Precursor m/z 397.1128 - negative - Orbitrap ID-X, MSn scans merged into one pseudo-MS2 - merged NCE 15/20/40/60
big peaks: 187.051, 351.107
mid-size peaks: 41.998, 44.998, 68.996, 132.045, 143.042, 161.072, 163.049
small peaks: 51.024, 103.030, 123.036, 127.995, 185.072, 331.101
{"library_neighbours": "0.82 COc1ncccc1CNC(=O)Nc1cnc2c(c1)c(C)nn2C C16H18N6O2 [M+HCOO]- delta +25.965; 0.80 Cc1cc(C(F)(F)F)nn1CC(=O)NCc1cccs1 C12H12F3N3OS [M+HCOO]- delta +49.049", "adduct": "[M+HCOO]-", "formula": "C16H15F3N4O2", "rdbe": "10", "groups": "amide; lactam; benzene ring; pyrazole; trifluoromethyl", "smiles": "c1cc(NC(=O)c2cn(CC(F)(F)F)nc2C)cc2c1CCNC2=O"}
